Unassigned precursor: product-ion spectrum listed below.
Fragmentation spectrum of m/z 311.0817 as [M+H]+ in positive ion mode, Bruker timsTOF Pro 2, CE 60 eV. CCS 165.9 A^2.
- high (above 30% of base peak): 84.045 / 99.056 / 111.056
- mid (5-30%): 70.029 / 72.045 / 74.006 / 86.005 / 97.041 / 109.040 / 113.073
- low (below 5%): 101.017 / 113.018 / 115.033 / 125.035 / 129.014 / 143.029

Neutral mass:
310.0736
Which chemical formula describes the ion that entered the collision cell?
C12H15N4O4S+
Which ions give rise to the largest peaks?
111.056 C5H7N2O+; 109.040 C5H5N2O+; 99.056 C4H7N2O+; 84.045 C4H6NO+; 70.029 C3H4NO+
State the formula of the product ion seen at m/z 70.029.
C3H4NO+
What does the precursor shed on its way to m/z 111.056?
C7H8N2O3S
Based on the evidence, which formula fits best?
C12H14N4O4S
In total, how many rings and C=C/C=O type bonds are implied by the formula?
8
Which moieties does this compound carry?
amide, thioether
Translate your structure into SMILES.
Cc1cc(NC(=O)CSCC(=O)Nc2cc(C)on2)no1
